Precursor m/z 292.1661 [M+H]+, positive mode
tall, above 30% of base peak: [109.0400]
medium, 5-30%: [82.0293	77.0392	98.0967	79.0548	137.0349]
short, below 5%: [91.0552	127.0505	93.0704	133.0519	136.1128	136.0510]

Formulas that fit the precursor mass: C8H21N9OS (-0.5 ppm), C15H21N3O3 (+1.8 ppm), C10H21F4N3O2 (+6.3 ppm); 14 CHNOPSFCl formulas within 10 ppm. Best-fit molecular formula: C15H21N3O3. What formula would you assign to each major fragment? 137.0349 C6H5N2O2+; 109.0400 C5H5N2O+; 98.0967 C6H12N+; 93.0704 C7H9+; 91.0552 C7H7+; 82.0293 C4H4NO+; 79.0548 C6H7+; 77.0392 C6H5+. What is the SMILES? C1CN(C(=O)c2ncc(OC)cn2)C2CCCCC2C1O. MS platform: Bruker timsTOF Pro 2. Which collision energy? 60 eV. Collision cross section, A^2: 164.4.
